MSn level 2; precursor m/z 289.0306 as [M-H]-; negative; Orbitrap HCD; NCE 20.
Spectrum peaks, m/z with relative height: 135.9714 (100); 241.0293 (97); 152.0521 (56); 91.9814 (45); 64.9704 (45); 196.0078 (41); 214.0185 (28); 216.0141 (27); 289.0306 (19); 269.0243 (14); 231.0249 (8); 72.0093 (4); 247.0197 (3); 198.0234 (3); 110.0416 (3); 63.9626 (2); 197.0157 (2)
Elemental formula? C10H11FN2O5S
Contained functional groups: carboxylic acid; amide; sulfonamide; benzene ring; aryl fluoride
In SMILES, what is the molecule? CC(=O)Nc1ccc(S(=O)(=O)NCC(=O)O)c(F)c1
